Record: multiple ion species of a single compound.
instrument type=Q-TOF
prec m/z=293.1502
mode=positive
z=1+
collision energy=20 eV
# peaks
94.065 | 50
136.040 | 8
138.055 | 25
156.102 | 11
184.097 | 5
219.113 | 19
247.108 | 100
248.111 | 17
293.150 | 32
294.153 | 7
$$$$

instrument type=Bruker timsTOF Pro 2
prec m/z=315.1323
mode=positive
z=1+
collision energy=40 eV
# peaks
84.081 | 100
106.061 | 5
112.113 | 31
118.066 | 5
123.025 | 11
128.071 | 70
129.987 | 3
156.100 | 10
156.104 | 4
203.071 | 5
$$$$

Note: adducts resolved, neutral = 292.1429 from 293.1502 as [M+H]+, 292.1431 from 315.1323 as [M+Na]+.
1. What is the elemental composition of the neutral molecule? C15H20N2O4
2. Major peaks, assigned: from the [M+H]+ precursor, 247.108 C13H15N2O3+; 219.113 C12H15N2O2+; 156.102 C8H14NO2+; 138.055 C7H8NO2+; 94.065 C6H8N+
3. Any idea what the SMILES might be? CCOC(=O)C1CCCN(C(=O)c2cc(C3CC3)on2)C1
